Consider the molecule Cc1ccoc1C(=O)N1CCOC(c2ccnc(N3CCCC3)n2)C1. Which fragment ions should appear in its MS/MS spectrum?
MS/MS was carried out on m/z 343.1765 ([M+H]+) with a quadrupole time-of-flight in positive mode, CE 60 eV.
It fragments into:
> 30 % at m/z 109.0291 [C6H5O2+].
5–30 % at m/z 108.0563 [C5H6N3+], 150.0667 [C7H8N3O+], 152.0710 [C8H10NO2+], 190.0981 [C10H12N3O+], 192.1137 [C10H14N3O+].
≤ 5 % at m/z 81.0339 [C5H5O+], 108.0446 [C6H6NO+], 122.0719 [C6H8N3+], 148.0873 [C8H10N3+], 178.0982 [C9H12N3O+].
CCS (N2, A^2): 182.2
